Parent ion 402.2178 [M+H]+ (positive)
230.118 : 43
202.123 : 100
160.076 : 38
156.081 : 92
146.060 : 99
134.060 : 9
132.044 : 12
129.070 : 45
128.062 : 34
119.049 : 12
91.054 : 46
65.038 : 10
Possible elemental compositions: C25H27N3O2 (+0.5 ppm), C23H32NO3P (-3.6 ppm), C10H25F6N9O (+4.7 ppm); 40 CHNOPSFCl formulas within 5 ppm. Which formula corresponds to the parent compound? C25H27N3O2. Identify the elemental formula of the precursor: C25H28N3O2+. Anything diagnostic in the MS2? 91.054 = benzyl/tropylium. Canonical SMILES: C1(=O)c2ccccc2CN1C(CC(C)C)C(=O)N1CCc2[nH]c3ccccc3c2C1. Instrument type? Orbitrap ID-X, MSn scans merged into one pseudo-MS2. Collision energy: stepped or merged NCE 20/30/40/60.
